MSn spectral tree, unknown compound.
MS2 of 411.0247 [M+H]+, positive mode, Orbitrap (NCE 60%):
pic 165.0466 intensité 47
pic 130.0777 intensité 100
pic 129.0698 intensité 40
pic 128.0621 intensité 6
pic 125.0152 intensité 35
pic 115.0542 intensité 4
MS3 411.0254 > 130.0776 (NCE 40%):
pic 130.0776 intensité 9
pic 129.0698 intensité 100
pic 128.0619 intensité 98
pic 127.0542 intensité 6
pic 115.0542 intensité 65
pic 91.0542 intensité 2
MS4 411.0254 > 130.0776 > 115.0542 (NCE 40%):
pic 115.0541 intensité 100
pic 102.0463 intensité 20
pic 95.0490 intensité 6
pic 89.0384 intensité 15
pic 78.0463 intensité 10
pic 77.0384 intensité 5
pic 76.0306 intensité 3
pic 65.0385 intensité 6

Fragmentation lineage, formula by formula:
C19H18Cl3N2S+ -(C9H8Cl3N2S)-> C10H10+ -(CH3)-> C9H7+
FORMULA	C19H17Cl3N2S
CLASS	Benzenoids > Benzene and substituted derivatives > Phenylbutylamines
NAME	Butoconazole
SMILES	Clc1ccc(CCC(Cn2ccnc2)Sc2c(Cl)cccc2Cl)cc1
